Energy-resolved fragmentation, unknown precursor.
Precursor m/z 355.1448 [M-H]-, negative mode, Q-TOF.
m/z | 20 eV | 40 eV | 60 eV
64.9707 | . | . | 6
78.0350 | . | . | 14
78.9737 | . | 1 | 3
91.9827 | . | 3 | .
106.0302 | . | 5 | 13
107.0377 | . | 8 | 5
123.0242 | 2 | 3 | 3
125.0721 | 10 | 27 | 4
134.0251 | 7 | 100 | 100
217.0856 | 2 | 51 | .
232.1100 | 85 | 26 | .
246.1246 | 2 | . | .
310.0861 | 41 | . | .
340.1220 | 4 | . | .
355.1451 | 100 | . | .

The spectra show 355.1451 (C15H23N4O4S-) as the strongest signal at low energy, with 134.0251 (C7H4NO2-) taking its place at high energy.
- Fragment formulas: 310.0861 C13H16N3O4S-; 232.1100 C12H14N3O2-; 134.0251 C7H4NO2-; 125.0721 C6H9N2O-; 106.0302 C6H4NO-; 78.0350 C5H4N-
- Based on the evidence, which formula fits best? C15H24N4O4S
- Best-matching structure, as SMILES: N(C)(C)S(=O)(=O)N1CCN(CC(=O)Nc2ccc(OC)cc2)CC1
